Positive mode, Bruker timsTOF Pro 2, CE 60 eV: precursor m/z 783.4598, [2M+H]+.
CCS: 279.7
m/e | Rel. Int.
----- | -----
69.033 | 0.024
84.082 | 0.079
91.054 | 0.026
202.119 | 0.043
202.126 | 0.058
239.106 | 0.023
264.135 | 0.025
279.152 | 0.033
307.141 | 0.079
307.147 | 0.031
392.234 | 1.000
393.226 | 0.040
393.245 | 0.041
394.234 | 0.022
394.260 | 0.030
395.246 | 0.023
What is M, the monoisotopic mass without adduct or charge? 391.2260. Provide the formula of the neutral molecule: C24H29N3O2. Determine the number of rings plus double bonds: 12. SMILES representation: O=C(NCc1cccc(NC(=O)C2CC2)c1)c1ccc(CN2CCCCC2)cc1. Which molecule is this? N-[(3-cyclopropaneamidophenyl)methyl]-4-[(piperidin-1-yl)methyl]benzamide.
